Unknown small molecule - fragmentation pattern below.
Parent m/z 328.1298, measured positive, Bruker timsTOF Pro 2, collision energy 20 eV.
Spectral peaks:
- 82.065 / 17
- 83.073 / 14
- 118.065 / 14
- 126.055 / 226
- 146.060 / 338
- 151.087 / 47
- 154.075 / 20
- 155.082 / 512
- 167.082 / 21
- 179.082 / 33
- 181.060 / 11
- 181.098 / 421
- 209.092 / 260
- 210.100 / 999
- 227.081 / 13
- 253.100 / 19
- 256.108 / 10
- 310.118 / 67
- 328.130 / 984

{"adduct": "[M+H]+", "formula": "C17H17N3O4", "smiles": "CC(Oc1ccc(C#N)cc1)C(=O)N1CC(c2cc(CO)on2)C1"}
